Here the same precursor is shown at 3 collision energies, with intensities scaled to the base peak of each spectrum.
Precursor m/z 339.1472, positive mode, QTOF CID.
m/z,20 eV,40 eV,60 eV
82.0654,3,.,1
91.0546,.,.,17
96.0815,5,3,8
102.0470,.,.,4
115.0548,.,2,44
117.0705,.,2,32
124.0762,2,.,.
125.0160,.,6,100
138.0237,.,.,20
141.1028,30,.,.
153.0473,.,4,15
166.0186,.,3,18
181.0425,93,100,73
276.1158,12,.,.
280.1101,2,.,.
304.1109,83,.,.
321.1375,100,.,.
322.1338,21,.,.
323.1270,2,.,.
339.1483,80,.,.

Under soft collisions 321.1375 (C17H22ClN2O2+) leads; under hard collisions 125.0160 (C7H6Cl+) leads.
adduct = [M+H]+
fragments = 321.1375 C17H22ClN2O2+, 304.1109 C17H19ClNO2+, 276.1158 C16H19ClNO+, 181.0425 C10H10ClO+, 166.0186 C9H7ClO+, 153.0473 C9H10Cl+, 141.1028 C7H13N2O+, 138.0237 C8H7Cl+
formula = C17H23ClN2O3
smiles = CC(C)c1ccc(C(=O)N2CCCC(O)(CC(N)=O)C2)cc1Cl
name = 2-{1-[3-chloro-4-(propan-2-yl)benzoyl]-3-hydroxypiperidin-3-yl}acetamide
